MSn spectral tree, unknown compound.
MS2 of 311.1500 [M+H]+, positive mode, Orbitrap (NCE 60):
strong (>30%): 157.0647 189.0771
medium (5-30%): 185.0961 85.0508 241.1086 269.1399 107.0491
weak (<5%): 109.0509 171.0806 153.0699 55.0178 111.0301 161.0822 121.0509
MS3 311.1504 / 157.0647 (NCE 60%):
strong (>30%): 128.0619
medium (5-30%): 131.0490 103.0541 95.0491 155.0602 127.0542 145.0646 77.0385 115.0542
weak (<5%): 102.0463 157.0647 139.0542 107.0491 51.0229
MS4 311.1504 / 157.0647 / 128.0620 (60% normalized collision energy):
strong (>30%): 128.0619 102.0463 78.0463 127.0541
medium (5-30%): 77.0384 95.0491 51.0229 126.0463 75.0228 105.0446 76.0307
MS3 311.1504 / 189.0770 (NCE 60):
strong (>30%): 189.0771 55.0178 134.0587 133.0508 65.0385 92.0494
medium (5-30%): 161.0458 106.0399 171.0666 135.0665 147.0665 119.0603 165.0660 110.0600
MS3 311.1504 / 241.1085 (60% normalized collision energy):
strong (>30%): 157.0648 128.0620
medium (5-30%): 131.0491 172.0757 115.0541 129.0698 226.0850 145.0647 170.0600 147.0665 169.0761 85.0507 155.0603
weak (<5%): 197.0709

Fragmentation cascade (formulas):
C17H19N4O2+, minus C6H10N4O gives C11H9O+, minus CHO gives C10H8+
C17H19N4O2+, minus C8H10O gives C9H9N4O+
C17H19N4O2+, minus C4H6O gives C13H13N4O+
FORMULA	C17H18N4O2
SMILES	CCOc1ccc(C2C3=C(CCCC3=O)Nc3ncnn32)cc1
